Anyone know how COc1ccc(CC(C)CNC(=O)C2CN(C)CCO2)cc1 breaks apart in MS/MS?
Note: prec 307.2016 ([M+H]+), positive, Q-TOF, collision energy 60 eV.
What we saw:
{"peakList": [[100.0761,100],[121.0654,86],[70.0658,25],[91.0548,21],[72.0813,19],[77.0394,18],[78.0468,6],[85.0531,5]]}
